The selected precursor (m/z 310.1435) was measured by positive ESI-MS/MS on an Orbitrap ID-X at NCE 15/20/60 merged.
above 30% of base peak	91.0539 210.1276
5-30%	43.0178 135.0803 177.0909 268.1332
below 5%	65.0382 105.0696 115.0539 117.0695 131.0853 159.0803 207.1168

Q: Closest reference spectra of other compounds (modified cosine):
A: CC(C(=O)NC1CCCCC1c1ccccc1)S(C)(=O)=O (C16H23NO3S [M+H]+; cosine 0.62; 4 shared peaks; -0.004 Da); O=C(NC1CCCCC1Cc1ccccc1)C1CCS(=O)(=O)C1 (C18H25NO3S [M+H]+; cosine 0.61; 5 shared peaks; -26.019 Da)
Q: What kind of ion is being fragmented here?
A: [M+H]+
Q: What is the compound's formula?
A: C19H19NO3
Q: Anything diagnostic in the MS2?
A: 91.0539 = benzyl/tropylium
Q: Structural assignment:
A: CC(=O)OC1C(=O)N(Cc2ccccc2)C1c1ccc(C)cc1
